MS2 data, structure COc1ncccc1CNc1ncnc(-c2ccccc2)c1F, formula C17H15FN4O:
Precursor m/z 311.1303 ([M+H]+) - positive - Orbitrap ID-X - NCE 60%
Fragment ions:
    65.0382;6
    92.0490;12
    94.0647;19
    110.0595;100
    122.0595;25
